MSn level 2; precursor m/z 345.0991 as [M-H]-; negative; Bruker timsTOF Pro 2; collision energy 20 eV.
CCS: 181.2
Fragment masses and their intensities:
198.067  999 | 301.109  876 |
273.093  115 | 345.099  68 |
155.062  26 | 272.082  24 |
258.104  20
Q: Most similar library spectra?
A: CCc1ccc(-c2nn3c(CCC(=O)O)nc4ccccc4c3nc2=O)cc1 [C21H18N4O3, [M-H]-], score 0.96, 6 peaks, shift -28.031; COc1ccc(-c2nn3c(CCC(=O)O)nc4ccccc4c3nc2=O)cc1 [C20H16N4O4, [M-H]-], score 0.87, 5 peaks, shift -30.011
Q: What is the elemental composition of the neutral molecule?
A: C19H14N4O3
Q: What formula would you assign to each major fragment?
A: 301.109 C18H13N4O-
Q: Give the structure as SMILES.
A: O=C(O)CCc1nc2ccccc2c2nc(=O)c(-c3ccccc3)nn12
Q: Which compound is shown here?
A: 3-{2-oxo-3-phenyl-2H-[1,2,4]triazino[2,3-c]quinazolin-6-yl}propanoic acid
